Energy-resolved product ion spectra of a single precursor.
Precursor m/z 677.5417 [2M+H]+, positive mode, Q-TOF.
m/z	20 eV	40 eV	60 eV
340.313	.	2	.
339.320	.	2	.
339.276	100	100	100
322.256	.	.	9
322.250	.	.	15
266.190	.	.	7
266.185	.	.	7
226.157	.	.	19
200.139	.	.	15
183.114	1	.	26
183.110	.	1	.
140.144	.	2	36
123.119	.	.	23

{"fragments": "339.276 C18H35N4O2+; 322.250 C18H32N3O2+; 226.157 C11H20N3O2+; 200.139 C9H18N3O2+; 183.114 C9H15N2O2+; 140.144 C9H18N+; 123.119 C9H15+", "formula": "C18H34N4O2", "name": "N1,N1-dimethyl-N4-(2,2,6,6-tetramethylpiperidin-4-yl)piperidine-1,4-dicarboxamide", "smiles": "CN(C)C(=O)N1CCC(C(=O)NC2CC(C)(C)NC(C)(C)C2)CC1"}
